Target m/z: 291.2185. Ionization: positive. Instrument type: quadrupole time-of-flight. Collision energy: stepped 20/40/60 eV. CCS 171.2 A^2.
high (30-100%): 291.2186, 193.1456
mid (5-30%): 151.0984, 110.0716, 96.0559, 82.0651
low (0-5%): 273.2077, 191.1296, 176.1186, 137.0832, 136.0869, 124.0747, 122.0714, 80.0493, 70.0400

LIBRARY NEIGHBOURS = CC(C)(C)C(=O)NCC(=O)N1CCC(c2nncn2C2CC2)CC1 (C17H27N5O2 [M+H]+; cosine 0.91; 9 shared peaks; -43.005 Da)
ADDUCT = [M+H]+
CANDIDATE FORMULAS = C16H26N4O (+1.9 ppm), C13H27FN4O2 (-2.0 ppm), C15H31ClN2O (-4.4 ppm), C15H30O5 (+6.5 ppm), C9H23FN10 (+7.3 ppm); 8 CHNOPSFCl formulas within 10 ppm
FORMULA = C16H26N4O
FRAGMENTS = 193.1456 C10H17N4+; 191.1296 C10H15N4+; 176.1186 C10H14N3+; 151.0984 C7H11N4+; 110.0716 C5H8N3+; 96.0559 C4H6N3+; 82.0651 C5H8N+
SMILES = CC(C)(C)CC(=O)N1CCC(c2nncn2C2CC2)CC1
